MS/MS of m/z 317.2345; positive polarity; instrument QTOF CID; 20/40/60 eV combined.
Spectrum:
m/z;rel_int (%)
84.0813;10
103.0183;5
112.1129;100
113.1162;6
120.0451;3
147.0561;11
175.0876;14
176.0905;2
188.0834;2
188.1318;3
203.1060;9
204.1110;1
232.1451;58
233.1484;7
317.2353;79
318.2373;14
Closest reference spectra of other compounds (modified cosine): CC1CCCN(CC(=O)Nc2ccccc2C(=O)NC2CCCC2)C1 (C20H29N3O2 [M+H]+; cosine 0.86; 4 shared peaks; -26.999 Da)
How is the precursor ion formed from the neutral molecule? [M+H]+
Formula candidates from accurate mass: C15H29FN4O2 (-0.7 ppm), C18H28N4O (+2.9 ppm), C17H32O5 (+7.1 ppm); 10 CHNOPSFCl formulas within 10 ppm
What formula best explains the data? C18H28N4O
Main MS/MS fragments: 232.1451 C13H18N3O+, 175.0876 C10H11N2O+, 112.1129 C7H14N+
Diagnostic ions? 84.0813 = tetrahydropyridinium (piperidine type)
Unsaturation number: 7
What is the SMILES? NC(=O)c1ccc(N2CCN(CCN3CCCCC3)CC2)cc1
Record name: 4-{4-[2-(piperidin-1-yl)ethyl]piperazin-1-yl}benzamide
